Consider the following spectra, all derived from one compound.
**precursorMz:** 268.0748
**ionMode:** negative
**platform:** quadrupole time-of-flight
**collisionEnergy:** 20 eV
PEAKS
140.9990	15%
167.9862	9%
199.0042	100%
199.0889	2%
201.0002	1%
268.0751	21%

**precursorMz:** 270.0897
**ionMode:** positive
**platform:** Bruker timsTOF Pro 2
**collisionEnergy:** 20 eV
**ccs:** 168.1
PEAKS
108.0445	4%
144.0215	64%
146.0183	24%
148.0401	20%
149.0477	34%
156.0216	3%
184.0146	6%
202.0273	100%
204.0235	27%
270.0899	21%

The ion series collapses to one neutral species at 269.0821 from 268.0748 as [M-H]-, 269.0824 from 270.0897 as [M+H]+.
{"formula": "C13H16ClNO3", "fragments": "from the [M-H]- precursor, 199.0042 C8H6ClNO3-; 167.9862 C7H3ClNO2-", "smiles": "c1(Cl)cc(NC(=O)CO)ccc1OC1CCCC1"}
